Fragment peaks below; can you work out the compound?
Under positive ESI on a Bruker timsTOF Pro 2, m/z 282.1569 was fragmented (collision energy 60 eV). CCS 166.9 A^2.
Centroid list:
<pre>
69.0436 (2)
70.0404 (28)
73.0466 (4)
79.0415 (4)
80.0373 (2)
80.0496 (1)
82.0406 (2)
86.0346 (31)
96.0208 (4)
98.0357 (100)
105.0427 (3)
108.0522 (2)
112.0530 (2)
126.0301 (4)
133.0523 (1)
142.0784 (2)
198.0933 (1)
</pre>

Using [M+H]+, the arithmetic 282.1569 - 1.0073 gives 281.1496 Da for M.
Accurate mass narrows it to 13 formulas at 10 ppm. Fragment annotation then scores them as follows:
C9H20FN5O4 -1.1 ppm, 94%
C10H24N3O4P -2.9 ppm, 94%
C12H19N5O3 +3.0 ppm, 97%
C7H17F2N9O -9.9 ppm, 92%
Coverage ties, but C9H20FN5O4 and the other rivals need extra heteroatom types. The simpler C12H19N5O3 is right (+3.0 ppm; RDBE 6).
Main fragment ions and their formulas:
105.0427 C6H5N2+, loss of C6H15N3O3
98.0357 C3H4N3O+, loss of C9H16N2O2
96.0208 C3H2N3O+, loss of C9H18N2O2
86.0346 C2H4N3O+, loss of C10H16N2O2
70.0404 C2H4N3+, loss of C10H16N2O3
Annotation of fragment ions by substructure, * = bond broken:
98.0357 *Cn1cnn(*)c1=O
96.0208 *Cn1cnn(*)c1=O
86.0346 *n1cnn(*)c1=O
Final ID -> COC(C)c1noc(Cn2cnn(C(C)(C)C)c2=O)n1 | C12H19N5O3
